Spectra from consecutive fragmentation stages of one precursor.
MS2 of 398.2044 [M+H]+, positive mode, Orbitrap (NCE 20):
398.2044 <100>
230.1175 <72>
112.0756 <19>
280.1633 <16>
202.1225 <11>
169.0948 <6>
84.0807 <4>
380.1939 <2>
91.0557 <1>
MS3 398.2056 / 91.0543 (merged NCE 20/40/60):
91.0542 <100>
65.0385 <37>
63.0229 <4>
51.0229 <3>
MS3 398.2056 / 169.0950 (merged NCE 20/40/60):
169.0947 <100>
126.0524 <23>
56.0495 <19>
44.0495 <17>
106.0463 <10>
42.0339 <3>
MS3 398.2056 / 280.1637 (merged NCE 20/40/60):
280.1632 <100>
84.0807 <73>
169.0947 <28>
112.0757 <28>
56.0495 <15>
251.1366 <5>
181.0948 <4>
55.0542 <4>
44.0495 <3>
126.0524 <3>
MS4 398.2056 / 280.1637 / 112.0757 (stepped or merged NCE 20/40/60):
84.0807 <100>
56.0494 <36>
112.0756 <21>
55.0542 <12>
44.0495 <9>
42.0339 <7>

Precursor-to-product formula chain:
C20H27F3N3O2+, minus C13H20F3N3O2 gives C7H7+
C20H27F3N3O2+, minus C14H15NO2 gives C6H12F3N2+
C20H27F3N3O2+, minus C8H6O gives C12H21F3N3O+, minus C6H11F3N2 gives C6H10NO+
1. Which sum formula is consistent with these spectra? C20H26F3N3O2
2. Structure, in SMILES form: C1CN(C(=O)C2CCCN(C(=O)Cc3ccccc3)C2)CCN1CC(F)(F)F
